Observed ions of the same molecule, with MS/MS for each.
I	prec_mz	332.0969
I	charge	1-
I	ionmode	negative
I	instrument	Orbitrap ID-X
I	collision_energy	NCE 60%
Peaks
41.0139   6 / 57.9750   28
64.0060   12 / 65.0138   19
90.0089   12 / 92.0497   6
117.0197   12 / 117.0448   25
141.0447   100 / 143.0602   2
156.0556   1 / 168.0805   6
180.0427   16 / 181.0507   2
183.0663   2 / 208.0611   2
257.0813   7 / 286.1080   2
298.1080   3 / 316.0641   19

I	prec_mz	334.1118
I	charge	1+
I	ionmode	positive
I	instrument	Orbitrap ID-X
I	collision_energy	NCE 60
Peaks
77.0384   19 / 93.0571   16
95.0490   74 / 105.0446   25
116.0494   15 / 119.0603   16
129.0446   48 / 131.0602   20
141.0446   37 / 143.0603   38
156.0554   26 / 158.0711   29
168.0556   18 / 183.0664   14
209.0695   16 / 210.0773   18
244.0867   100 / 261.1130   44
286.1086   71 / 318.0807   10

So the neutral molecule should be 333.1042 from 332.0969 as [M-H]-, 333.1045 from 334.1118 as [M+H]+.
{"formula": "C18H15N5S", "fragments": "from the [M+H]+ precursor, 286.1086 C17H12N5+, 210.0773 C11H8N5+, 209.0695 C11H7N5+, 93.0571 C6H7N+, 77.0384 C6H5+", "smiles": "CSc1nc(Nc2ccccc2)c2cnn(-c3ccccc3)c2n1"}
